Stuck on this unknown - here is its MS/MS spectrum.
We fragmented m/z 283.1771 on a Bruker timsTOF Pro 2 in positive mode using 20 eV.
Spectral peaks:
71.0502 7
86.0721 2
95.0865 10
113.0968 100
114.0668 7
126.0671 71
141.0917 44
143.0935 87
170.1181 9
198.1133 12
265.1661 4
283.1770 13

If [M+H]+ is correct, the neutral compound is 283.1771 - 1.0073 = 282.1698 Da.
We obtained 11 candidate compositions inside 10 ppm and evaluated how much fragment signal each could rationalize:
C10H23FN4O4 -1.8 ppm, 55%
C13H22N4O3 +2.2 ppm, 100%
C11H27N2O4P -3.6 ppm, 79%
C8H23ClN8O +5.3 ppm, 35%
C10H26N4O3S -9.7 ppm, 32%
Fragment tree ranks C13H22N4O3 first (+2.2 ppm, RDBE 5).
Given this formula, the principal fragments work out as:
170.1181 C9H16NO2+, loss of C4H7N3O
143.0935 C5H11N4O+, loss of C8H12O2
141.0917 C8H13O2+, loss of C5H10N4O
126.0671 C5H8N3O+, loss of C8H15NO2
113.0968 C7H13O+, loss of C6H10N4O2
95.0865 C7H11+, loss of C6H12N4O3
71.0502 C4H7O+, loss of C9H16N4O2
Possible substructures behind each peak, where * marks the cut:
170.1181 *CNC(=O)C1CCCOC1CC
143.0935 *NCc1nc(N(C)C)no1
141.0917 *C(=O)C1CCCOC1CC
126.0671 *Cc1nc(N(C)C)no1
Name: N-{[3-(dimethylamino)-1,2,4-oxadiazol-5-yl]methyl}-2-ethyloxane-3-carboxamide; Formula: C13H22N4O3; SMILES: CCC1OCCCC1C(=O)NCc1nc(N(C)C)no1
